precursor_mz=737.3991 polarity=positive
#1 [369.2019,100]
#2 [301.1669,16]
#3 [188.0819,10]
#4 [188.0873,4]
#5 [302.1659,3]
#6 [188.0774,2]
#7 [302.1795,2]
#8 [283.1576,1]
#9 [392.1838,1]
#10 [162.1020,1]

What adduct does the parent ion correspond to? [2M+H]+. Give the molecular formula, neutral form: C19H24N6O2. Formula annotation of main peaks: 301.1669 C16H21N4O2+; 188.0819 C10H10N3O+. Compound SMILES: OC1CC(Cn2ccnc2)CC1NC(=O)c1ccc2[nH]c(N(C)C)nc2c1. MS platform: Bruker timsTOF Pro 2. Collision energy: stepped 20/40/60 eV. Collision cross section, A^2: 264.7.
